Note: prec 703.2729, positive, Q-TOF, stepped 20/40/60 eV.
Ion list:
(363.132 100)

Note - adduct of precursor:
[2M+Na]+
Suggest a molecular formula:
C19H20N2O4
Give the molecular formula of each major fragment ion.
363.132 C19H20N2NaO4+
